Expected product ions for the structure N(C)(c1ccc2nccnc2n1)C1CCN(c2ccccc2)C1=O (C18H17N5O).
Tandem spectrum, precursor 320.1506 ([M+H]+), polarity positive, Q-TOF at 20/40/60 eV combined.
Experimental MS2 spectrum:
77.0394 5
106.0657 32
130.0403 3
132.0564 2
132.0816 4
146.0720 27
159.0674 2
161.0829 5
183.0675 6
184.0743 4
187.0986 63
199.0986 13
227.0934 5
320.1513 100
